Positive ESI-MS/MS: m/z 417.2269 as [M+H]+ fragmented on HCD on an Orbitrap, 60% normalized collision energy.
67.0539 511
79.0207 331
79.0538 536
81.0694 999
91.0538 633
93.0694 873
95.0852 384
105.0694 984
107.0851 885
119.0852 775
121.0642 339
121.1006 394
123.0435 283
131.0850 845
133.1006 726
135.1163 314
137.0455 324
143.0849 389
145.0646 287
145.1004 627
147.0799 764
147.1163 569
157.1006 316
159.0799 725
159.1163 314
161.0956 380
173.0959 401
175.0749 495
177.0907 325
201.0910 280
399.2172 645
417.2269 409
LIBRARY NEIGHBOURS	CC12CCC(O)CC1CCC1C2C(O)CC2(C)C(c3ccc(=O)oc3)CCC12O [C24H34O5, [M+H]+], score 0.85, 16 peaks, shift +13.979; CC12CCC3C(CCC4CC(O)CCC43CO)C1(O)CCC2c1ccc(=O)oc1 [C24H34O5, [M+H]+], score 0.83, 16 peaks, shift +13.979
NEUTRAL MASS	416.2199
CANDIDATE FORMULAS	C18H25FN10O (-0.1 ppm), C24H32O6 (-0.6 ppm), C17H29FN6O5 (+3.1 ppm), C17H29F5N4O2 (-3.5 ppm), C13H34ClN8O3P (+3.9 ppm); 46 CHNOPSFCl formulas within 5 ppm
FORMULA	C24H32O6
CLASS	Lipids and lipid-like molecules > Steroids and steroid derivatives
SMILES	CC12CCC(O)CC1CCC1C2C(=O)C(O)C2(C)C(c3ccc(=O)oc3)CCC12O
